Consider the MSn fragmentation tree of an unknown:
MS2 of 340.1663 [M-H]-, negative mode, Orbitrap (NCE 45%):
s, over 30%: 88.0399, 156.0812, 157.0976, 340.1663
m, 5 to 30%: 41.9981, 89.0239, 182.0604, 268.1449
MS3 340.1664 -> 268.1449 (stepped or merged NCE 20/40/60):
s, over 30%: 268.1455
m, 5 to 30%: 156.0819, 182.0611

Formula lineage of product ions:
C19H22N3O3- -(C3H4O2)-> C16H18N3O-
Neutral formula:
C19H23N3O3
Structure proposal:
COCC(=O)N1CCN(C(=O)c2c[nH]cc2Cc2ccccc2)CC1
